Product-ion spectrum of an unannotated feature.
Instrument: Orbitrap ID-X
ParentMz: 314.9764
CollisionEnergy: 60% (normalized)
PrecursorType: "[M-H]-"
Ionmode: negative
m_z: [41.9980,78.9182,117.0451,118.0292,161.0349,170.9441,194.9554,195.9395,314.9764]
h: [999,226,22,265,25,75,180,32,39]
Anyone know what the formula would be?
C14H9BrN2O2
2D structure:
O=c1[nH]c2ccccc2c(=O)n1-c1ccc(Br)cc1
